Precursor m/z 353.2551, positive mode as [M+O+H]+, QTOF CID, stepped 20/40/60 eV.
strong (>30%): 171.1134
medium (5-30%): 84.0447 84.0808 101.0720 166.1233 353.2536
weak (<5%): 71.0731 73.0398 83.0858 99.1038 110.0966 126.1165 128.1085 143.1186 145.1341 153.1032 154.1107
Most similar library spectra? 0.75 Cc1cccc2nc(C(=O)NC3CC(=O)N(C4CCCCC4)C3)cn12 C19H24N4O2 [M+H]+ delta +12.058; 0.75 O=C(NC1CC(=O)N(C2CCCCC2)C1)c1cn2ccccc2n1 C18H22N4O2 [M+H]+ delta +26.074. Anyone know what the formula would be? C18H32N4O2. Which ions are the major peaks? 171.1134 C8H15N2O2+; 166.1233 C10H16NO+; 153.1032 C8H13N2O+; 126.1165 C7H14N2+; 101.0720 C4H9N2O+; 84.0808 C5H10N+; 84.0447 C4H6NO+. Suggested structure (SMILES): O=C(NCCCN1CCCC1)NC1CC(=O)N(C2CCCCC2)C1. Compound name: 1-(1-cyclohexyl-5-oxopyrrolidin-3-yl)-3-[3-(pyrrolidin-1-yl)propyl]urea.
